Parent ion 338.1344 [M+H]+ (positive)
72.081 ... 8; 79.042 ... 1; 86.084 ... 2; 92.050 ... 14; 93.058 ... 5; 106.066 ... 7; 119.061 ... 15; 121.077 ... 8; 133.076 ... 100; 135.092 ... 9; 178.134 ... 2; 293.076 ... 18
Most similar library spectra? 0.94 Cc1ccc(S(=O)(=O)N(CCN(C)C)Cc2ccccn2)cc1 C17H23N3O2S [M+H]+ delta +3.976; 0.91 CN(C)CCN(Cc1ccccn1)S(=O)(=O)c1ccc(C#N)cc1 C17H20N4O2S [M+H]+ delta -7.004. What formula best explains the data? C16H20FN3O2S. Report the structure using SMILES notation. CN(C)CCN(Cc1ccccn1)S(=O)(=O)c1cccc(F)c1. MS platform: Bruker timsTOF Pro 2. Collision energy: 40 eV. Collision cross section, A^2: 172.0.
